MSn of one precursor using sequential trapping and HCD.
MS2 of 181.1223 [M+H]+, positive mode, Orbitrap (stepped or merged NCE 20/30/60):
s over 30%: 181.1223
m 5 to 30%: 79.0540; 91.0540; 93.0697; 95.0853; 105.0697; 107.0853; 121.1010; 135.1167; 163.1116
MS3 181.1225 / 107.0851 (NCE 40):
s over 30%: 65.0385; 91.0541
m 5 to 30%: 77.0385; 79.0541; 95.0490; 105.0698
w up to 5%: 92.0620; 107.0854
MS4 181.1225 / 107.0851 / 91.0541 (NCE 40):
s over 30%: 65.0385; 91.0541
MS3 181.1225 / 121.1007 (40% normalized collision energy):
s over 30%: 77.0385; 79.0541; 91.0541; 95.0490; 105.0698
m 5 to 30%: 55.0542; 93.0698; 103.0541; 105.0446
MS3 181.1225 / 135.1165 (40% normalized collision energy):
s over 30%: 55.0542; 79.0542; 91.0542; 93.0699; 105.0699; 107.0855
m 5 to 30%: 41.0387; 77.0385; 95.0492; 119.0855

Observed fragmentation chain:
C11H17O2+, minus C3H6O2 gives C8H11+, minus CH4 gives C7H7+
C11H17O2+, minus C2H4O2 gives C9H13+
C11H17O2+, minus CH2O2 gives C10H15+
Formula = C11H16O2
Class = Organoheterocyclic compounds / Benzofurans
Name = Dihydroactinidiolide
Smiles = CC1(C)CCCC2(C)OC(=O)C=C12
